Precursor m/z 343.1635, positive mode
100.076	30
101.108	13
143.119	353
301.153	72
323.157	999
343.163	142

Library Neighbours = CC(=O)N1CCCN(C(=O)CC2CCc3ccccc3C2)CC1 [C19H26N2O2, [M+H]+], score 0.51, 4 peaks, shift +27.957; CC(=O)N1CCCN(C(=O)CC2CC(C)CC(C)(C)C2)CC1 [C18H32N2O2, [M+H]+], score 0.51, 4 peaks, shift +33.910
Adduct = [M+H]+
Formula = C17H21F3N2O2
Rdbe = 7
Smiles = CC(=O)N1CCCN(C(=O)CCc2ccc(C(F)(F)F)cc2)CC1
Instrument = Bruker timsTOF Pro 2
Collision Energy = 20 eV
Ccs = 164.7
